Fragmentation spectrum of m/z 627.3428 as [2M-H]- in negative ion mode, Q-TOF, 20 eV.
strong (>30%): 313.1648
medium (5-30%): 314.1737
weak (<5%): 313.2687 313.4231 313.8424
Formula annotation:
C17H22N4O2
Give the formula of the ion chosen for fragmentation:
C34H43N8O4-
